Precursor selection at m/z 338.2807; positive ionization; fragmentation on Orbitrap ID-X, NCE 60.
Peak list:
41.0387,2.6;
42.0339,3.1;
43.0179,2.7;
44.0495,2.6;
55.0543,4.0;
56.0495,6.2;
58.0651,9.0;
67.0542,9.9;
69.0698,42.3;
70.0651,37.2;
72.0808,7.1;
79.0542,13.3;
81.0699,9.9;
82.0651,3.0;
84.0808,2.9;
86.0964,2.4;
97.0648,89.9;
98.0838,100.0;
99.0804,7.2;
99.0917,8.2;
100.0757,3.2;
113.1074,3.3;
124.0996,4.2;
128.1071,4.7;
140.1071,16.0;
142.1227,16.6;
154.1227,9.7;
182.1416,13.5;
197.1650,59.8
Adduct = [M+H]+
Formula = C19H35N3O2
Groups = amide, tertiary amine, piperazine
Smiles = N1(CCC2CCOC2)CCN(CC(=O)NC2CCCC(C)C2)CC1
